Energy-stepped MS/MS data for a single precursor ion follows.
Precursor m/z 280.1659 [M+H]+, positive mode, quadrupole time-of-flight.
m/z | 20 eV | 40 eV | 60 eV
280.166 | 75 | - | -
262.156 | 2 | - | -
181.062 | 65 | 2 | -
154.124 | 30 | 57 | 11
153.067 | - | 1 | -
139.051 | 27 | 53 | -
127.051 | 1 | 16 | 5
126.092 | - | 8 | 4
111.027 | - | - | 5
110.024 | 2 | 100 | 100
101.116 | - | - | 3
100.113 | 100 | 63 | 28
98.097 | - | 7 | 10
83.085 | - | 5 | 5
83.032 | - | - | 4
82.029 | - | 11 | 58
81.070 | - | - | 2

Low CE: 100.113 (C6H14N+) most intense. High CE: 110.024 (C5H4NO2+) most intense.
Formula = C14H21N3O3
Smiles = Cc1cc(C(=O)NCCC(=O)N2CCCCCC2)on1
